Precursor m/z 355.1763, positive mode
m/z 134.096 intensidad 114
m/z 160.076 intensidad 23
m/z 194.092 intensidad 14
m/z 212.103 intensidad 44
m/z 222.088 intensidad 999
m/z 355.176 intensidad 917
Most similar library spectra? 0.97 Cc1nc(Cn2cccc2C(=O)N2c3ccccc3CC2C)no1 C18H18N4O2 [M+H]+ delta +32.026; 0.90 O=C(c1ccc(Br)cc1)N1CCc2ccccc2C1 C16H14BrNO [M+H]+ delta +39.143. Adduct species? [M+H]+. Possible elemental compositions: C11H23F5N4O3 (0.0 ppm), C19H22N4O3 (-0.5 ppm), C19H30O2S2 (+0.9 ppm), C12H19FN10O2 (+3.9 ppm); 25 CHNOPSFCl formulas within 5 ppm. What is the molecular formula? C19H22N4O3. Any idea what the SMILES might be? CC1Cc2ccccc2N1C(=O)Cc1nc(=O)cc(N2CCOCC2)[nH]1. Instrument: Orbitrap ID-X. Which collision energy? NCE 20%.
